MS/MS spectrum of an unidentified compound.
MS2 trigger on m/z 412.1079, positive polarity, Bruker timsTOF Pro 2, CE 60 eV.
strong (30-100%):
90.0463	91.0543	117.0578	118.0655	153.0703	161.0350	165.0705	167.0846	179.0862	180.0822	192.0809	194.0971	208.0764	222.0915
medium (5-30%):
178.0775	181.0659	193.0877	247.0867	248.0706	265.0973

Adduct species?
[M+H]+
Elemental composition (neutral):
C19H17N5O4S
What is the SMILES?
O=c1[nH]c(=O)c2cc(S(=O)(=O)NCc3cccc(Cn4ccnc4)c3)ccc2[nH]1
